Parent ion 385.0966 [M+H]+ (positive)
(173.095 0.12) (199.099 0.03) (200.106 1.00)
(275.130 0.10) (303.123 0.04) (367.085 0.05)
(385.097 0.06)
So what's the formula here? C18H16N4O4S. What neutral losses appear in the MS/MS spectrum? H2O (water) to 367.085. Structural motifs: carboxylic acid, aniline nitrogen, sulfonamide, benzene ring. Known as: 3-[(3-{5H,6H,7H-pyrrolo[2,1-c][1,2,4]triazol-3-yl}phenyl)sulfamoyl]benzoic acid. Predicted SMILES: O=C(O)c1cccc(S(=O)(=O)Nc2cccc(-c3nnc4n3CCC4)c2)c1. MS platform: Bruker timsTOF Pro 2. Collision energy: 40 eV. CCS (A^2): 184.3.
